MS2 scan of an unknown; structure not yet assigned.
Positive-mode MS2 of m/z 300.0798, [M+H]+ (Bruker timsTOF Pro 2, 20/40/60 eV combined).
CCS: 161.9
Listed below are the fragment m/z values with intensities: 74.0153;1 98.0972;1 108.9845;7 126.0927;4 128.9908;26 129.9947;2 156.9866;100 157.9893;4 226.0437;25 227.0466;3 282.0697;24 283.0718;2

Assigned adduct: [M+H]+. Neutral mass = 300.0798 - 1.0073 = 299.0725 Da.
Elemental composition C14H15ClFNO3 (+0.2 ppm, RDBE 7), picked from 48 formulas within 10 ppm.
What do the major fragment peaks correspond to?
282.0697 C14H14ClFNO2+, loss of water (H2O)
226.0437 C11H10ClFNO+, loss of C3H6O2 (methyl acetate or propionic acid)
156.9866 C7H3ClFO+, loss of C7H13NO2
128.9908 C6H3ClF+, loss of C8H13NO3
108.9845 C6H2Cl+, loss of C8H14FNO3
Here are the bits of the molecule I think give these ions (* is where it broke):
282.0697 *C(=O)C(C)CN(C(=O)c1cc(Cl)ccc1F)C1CC1
226.0437 *CN(C(=O)c1cc(Cl)ccc1F)C1CC1
156.9866 *C(=O)c1cc(Cl)ccc1F
128.9908 *c1cc(Cl)ccc1F
The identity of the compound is CC(CN(C(=O)c1cc(Cl)ccc1F)C1CC1)C(=O)O, formula C14H15ClFNO3.
